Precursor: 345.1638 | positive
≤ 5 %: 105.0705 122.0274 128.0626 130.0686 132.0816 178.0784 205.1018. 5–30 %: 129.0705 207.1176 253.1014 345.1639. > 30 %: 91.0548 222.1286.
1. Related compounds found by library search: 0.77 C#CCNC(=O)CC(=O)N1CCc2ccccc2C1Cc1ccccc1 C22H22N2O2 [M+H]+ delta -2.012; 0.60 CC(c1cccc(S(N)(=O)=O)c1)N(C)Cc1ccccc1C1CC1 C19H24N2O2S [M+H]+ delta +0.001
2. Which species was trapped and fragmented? [M+H]+
3. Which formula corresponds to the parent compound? C19H24N2O2S
4. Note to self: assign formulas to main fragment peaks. 253.1014 C12H17N2O2S+, 222.1286 C16H16N+, 207.1176 C16H15+, 205.1018 C16H13+, 132.0816 C9H10N+, 129.0705 C10H9+, 128.0626 C10H8+, 91.0548 C7H7+
5. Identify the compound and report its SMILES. CCN(C)S(=O)(=O)N1CCc2ccccc2C1Cc1ccccc1
6. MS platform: Bruker timsTOF Pro 2
7. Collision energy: 20/40/60 eV combined
8. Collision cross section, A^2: 171.9
